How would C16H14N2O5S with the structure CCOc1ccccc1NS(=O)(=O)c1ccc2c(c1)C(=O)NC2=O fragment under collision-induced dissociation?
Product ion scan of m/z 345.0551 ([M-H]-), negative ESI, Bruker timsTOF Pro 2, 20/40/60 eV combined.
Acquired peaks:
m/z 146.0246 (23) C8H4NO2-
m/z 162.0196 (23)
m/z 179.0608 (3)
m/z 206.0484 (2)
m/z 207.0560 (10)
m/z 209.9865 (7) C8H4NO4S-
m/z 223.0512 (2)
m/z 225.0425 (3)
m/z 250.0384 (4)
m/z 251.0466 (75)
m/z 252.0538 (44)
m/z 281.0928 (8)
m/z 316.0158 (4) C14H8N2O5S-
m/z 345.0554 (100) C16H13N2O5S-
